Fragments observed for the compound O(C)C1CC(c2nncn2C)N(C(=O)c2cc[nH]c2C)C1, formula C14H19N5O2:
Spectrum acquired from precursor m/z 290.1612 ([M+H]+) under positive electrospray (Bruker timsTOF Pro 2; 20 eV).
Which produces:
84.0571	31	C3H6N3+
100.0765	21	C5H10NO+
108.0453	62	C6H6NO+
183.1250	100	C8H15N4O+
207.1138	3	C11H15N2O2+
290.1618	15	C14H20N5O2+
